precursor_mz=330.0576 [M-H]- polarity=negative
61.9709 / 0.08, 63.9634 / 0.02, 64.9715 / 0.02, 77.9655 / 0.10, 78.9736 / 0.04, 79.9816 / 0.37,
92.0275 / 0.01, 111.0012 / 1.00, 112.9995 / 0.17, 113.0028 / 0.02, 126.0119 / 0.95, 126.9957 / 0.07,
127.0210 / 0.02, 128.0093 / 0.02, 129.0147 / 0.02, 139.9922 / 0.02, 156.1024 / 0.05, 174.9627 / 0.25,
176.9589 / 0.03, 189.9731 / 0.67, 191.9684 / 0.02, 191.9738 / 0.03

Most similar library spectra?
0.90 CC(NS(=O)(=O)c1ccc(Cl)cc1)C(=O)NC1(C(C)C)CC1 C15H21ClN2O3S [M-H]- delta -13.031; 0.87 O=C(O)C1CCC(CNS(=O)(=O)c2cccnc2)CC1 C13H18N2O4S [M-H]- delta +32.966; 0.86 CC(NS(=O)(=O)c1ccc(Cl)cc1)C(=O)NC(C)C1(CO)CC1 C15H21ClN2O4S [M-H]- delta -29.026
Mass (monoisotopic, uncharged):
331.0645
Based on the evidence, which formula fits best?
C14H18ClNO4S
Major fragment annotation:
189.9731 C6H5ClNO2S-; 174.9627 C6H4ClO2S-; 156.1024 C8H14NO2-; 111.0012 C6H4Cl-; 79.9816 H2NO2S-; 78.9736 HNO2S-; 77.9655 NO2S-; 61.9709 NOS-
Give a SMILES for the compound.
O=C(O)C1CCC(CNS(=O)(=O)c2ccc(Cl)cc2)CC1
Instrument:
Bruker timsTOF Pro 2
Energy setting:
60 eV
Collision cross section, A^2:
178.6
